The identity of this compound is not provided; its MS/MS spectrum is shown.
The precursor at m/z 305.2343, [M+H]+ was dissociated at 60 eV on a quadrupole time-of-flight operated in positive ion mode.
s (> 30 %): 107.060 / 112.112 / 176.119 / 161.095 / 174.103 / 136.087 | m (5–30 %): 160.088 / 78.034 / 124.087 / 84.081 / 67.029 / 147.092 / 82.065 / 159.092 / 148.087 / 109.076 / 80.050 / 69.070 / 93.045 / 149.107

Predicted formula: C17H28N4O
Can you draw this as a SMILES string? C1CCN(CCOC2CCN(c3nc(C)cc(C)n3)C2)CC1
